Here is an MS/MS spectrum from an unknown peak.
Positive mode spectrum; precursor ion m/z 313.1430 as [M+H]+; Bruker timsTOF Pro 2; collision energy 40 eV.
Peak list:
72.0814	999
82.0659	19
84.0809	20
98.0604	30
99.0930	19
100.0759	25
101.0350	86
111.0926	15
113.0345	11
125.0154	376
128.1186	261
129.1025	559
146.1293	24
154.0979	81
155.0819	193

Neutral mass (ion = [M+H]+): 313.1430 - 1.0073 = 312.1357 Da.
Elemental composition C14H21ClN4O2 (+1.3 ppm, RDBE 6), picked from 41 formulas within 10 ppm.
Here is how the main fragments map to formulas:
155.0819 C7H11N2O2+, loss of C7H11ClN2
154.0979 C7H12N3O+, loss of C7H10ClNO
129.1025 C6H13N2O+, loss of C8H9ClN2O
128.1186 C6H14N3+, loss of C8H8ClNO2
125.0154 C7H6Cl+, loss of C7H16N4O2; chlorobenzyl
101.0350 C3H5N2O2+, loss of C11H17ClN2
72.0814 C4H10N+, loss of C10H12ClN3O2
Substructures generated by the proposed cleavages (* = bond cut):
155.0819 *C(=O)NCC(=O)NCC(*)(C)C
129.1025 *CC(=O)NCC(C)(C)N
125.0154 *Cc1ccc(Cl)cc1
72.0814 *CC(C)(C)N
Solution: N-(2-amino-2-methylpropyl)-2-({[(4-chlorophenyl)methyl]carbamoyl}amino)acetamide (C14H21ClN4O2), SMILES CC(C)(N)CNC(=O)CNC(=O)NCc1ccc(Cl)cc1.
